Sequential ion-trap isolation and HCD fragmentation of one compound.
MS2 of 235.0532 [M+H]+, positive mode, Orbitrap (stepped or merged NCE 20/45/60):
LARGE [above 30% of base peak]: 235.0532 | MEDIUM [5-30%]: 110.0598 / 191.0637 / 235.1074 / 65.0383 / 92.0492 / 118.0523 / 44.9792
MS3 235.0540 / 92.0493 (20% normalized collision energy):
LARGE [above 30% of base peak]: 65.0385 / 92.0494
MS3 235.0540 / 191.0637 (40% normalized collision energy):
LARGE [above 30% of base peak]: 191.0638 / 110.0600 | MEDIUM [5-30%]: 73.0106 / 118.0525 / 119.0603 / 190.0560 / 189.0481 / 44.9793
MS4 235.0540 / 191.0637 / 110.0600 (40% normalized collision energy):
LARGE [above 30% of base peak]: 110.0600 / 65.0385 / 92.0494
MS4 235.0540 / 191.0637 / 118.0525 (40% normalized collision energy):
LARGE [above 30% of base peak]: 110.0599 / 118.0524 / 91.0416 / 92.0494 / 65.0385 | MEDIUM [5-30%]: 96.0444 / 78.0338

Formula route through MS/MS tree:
C11H11N2O2S+, minus C5H5NO2S gives C6H6N+
C11H11N2O2S+, minus CO2 gives C10H11N2S+
Formula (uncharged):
C11H10N2O2S
Top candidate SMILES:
Cc1nc(Cc2ccccn2)sc1C(=O)O
Identify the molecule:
4-methyl-2-(pyridin-2-ylmethyl)-1,3-thiazole-5-carboxylic acid
